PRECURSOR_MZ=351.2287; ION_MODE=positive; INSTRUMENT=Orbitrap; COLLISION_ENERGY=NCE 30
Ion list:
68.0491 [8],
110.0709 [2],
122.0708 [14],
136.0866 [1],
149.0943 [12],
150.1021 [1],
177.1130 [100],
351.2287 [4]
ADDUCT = [M+H]+
NEUTRAL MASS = 350.2219
PRECURSOR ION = C20H27N6+
FRAGMENTS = 177.1130 C9H13N4+, 149.0943 C8H11N3+, 122.0708 C6H8N3+, 68.0491 C4H6N+
FORMULA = C20H26N6
RDBE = 11
GROUPS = tertiary amine; benzene ring; imidazole
SMILES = CC(C)(C)c1nc2ccccc2n1C1CN(Cc2nnc3n2CCC3)C1
NAME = 2-tert-butyl-1-[1-({5H,6H,7H-pyrrolo[2,1-c][1,2,4]triazol-3-yl}methyl)azetidin-3-yl]-1H-1,3-benzodiazole
